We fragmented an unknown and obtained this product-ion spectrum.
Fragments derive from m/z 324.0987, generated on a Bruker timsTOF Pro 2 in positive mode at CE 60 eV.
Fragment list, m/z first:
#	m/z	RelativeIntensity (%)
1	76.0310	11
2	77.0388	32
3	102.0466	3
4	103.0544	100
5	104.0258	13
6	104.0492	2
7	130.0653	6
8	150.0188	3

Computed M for [M+H]+: 324.0987 - 1.0073 = 323.0914
64 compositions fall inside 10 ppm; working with C17H13N3O4 (+2.5 ppm; RDBE 13).
Interpreting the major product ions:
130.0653 C9H8N+, loss of C8H6N2O4
77.0388 C6H5+, loss of C11H9N3O4; phenyl
76.0310 C6H4+, loss of C11H10N3O4
Substructure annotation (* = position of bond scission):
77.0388 *c1ccccc1
76.0310 *c1ccccc1
Structure: O=C(NCc1coc(-c2ccccc2)n1)c1cccc([N+](=O)[O-])c1 (C17H13N3O4).
